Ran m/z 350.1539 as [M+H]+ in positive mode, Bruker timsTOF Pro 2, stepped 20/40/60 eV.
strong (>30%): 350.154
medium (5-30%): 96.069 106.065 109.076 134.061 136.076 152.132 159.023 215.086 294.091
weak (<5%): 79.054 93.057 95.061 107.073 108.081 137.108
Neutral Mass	349.1460
Precursor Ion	C17H24N3O3S+
Fragments	294.091 C13H16N3O3S+; 152.132 C9H16N2+; 136.076 C8H10NO+; 134.061 C8H8NO+; 109.076 C6H9N2+; 106.065 C7H8N+; 96.069 C5H8N2+; 95.061 C5H7N2+
Neutral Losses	C4H8 (butene) to 294.091
Formula	C17H23N3O3S
Rdbe	8
Groups	aniline nitrogen, sulfonamide, benzene ring, pyrazole
Smiles	Cc1nn(CC(C)C)c(C)c1S(=O)(=O)Nc1ccc2c(c1)COC2
